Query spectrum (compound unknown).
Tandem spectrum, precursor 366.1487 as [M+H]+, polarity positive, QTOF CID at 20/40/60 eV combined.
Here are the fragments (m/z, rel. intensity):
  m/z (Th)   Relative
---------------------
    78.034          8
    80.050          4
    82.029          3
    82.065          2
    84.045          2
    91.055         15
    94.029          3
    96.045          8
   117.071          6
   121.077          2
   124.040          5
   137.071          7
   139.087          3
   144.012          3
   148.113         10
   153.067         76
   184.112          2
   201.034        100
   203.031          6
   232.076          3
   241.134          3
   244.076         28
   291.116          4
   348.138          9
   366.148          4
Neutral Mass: 365.1409
Precursor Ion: C17H24N3O4S+
Fragments: 348.138 C17H22N3O3S+, 148.113 C10H14N+, 91.055 C7H7+
Neutral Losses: H2O (water) to 348.138
Diagnostic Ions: 91.055 = benzyl/tropylium
Formula: C17H23N3O4S
Rdbe: 8
Groups: amide; alcohol; sulfonamide; benzene ring
Smiles: CNC(=O)c1cc(S(=O)(=O)N(C)CC(O)Cc2ccccc2)cn1C
Name: 4-[(2-hydroxy-3-phenylpropyl)(methyl)sulfamoyl]-N,1-dimethyl-1H-pyrrole-2-carboxamide
